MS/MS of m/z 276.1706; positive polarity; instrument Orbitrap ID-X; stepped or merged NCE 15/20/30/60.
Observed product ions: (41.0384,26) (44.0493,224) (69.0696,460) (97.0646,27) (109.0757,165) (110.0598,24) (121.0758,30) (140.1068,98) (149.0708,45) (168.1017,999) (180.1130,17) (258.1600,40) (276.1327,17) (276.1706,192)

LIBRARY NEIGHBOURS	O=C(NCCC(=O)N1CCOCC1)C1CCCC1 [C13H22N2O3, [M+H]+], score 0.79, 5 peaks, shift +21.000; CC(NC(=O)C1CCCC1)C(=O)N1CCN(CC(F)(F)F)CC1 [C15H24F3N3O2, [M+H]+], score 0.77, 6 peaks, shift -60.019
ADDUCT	[M+H]+
CANDIDATE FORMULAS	C15H21N3O2 (-0.2 ppm), C10H22ClN7 (+2.9 ppm), C12H22FN3O3 (-4.3 ppm); 5 CHNOPSFCl formulas within 5 ppm
FORMULA	C15H21N3O2
FRAGMENTS	168.1017 C9H14NO2+; 69.0696 C5H9+; 44.0493 C2H6N+
GROUPS	amide; pyridine
SMILES	Cc1ccnc(NC(=O)CN(C)C(=O)C2CCCC2)c1
NAME	2-(1-cyclopentyl-N-methylformamido)-N-(4-methylpyridin-2-yl)acetamide
